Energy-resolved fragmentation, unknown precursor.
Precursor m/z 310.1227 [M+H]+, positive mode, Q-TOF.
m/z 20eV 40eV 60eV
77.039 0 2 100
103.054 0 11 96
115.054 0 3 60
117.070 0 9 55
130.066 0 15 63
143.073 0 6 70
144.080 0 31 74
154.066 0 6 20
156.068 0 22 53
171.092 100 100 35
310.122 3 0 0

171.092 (C11H11N2+) is most intense at low collision energy but is overtaken by 77.039 (C6H5+) at high collision energy.
Q: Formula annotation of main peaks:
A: 171.092 C11H11N2+, 154.066 C11H8N+, 103.054 C8H7+, 77.039 C6H5+
Q: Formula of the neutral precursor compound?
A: C14H19N3O3S
Q: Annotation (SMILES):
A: COCCS(=O)(=O)NC(C)c1cccc(-n2cccn2)c1
